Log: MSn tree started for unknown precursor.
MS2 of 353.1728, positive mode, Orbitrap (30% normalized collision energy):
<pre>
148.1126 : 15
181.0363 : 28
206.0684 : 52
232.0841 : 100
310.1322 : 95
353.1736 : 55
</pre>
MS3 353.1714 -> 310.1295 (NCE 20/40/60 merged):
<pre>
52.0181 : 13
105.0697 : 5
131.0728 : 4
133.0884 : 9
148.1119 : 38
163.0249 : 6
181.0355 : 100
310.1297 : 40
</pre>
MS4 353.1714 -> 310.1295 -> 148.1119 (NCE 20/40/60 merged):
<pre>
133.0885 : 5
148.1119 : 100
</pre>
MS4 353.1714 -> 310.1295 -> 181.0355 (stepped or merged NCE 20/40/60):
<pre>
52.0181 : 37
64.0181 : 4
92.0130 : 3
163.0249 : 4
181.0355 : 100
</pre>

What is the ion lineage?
C18H21N6O2+ -(C2H5N)-> C16H16N5O2+ -(C6H2N4O2)-> C10H14N+
adduct	[M+H]+
formula	C18H20N6O2
smiles	Cc1cccc(N2CCN(C(=O)c3[nH]nc4c(=O)[nH]cnc34)CC2)c1C
